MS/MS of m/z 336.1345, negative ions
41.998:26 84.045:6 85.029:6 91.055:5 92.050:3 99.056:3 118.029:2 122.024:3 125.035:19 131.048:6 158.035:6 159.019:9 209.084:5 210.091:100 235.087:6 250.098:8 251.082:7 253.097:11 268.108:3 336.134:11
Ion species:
[M-H]-
Mass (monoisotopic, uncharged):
337.1426
Best-fit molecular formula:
C19H19N3O3
SMILES:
Cc1ccccc1C(=O)Nc1ccc(C(=O)NNC(=O)C2CC2)cc1
Which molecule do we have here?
N-(4-{[2-(cyclopropylcarbonyl)hydrazino]carbonyl}phenyl)-2-methylbenzamide
Instrument:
Orbitrap ID-X
CE:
NCE 45
